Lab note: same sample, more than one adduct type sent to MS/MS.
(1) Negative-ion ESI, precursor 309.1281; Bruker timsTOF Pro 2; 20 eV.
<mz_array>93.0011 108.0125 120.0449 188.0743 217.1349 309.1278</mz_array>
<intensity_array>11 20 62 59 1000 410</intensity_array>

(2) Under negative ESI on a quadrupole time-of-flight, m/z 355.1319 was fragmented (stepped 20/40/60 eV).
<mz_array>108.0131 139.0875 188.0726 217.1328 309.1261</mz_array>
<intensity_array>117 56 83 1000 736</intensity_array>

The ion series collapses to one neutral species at 310.1354 from 309.1281 as [M-H]-; 310.1337 from 355.1319 as [M+HCOO]-.
formula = C15H22N2O3S
fragments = from the [M-H]- precursor, 217.1349 C13H17N2O-; 188.0743 C8H14NO2S-; 120.0449 C7H6NO-
smiles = CCS(=O)(=O)N1CCCCC1CNC(=O)c1ccccc1
name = N-{[1-(ethanesulfonyl)piperidin-2-yl]methyl}benzamide
